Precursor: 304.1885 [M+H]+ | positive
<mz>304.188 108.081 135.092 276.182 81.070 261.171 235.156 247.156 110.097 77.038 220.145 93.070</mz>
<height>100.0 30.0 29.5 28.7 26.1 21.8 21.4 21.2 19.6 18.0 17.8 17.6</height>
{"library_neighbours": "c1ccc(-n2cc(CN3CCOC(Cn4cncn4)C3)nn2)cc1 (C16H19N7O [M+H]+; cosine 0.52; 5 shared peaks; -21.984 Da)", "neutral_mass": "303.1808", "candidate_formulas": "C14H21N7O (+1.5 ppm), C19H23F2N (+4.5 ppm), C9H21F4N7 (+5.8 ppm); 15 CHNOPSFCl formulas within 10 ppm", "formula": "C14H21N7O", "fragments": "135.092 C8H11N2+; 108.081 C7H10N+; 81.070 C6H9+", "smiles": "CC(C)c1noc(C23CCCC2CN(c2nnnn2C)C3)n1", "instrument": "Bruker timsTOF Pro 2", "collision_energy": "20/40/60 eV combined", "ccs": "167.4"}
